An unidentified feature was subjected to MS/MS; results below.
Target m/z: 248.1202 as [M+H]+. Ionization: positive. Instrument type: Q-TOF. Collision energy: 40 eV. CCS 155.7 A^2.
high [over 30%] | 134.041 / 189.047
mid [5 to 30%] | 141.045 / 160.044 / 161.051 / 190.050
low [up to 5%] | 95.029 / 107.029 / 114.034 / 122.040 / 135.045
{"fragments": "189.047 C10H6FN2O+; 161.051 C9H6FN2+; 160.044 C9H5FN2+", "formula": "C13H14FN3O", "smiles": "CC(C)NC(=O)c1ccn(-c2ccccc2F)n1"}
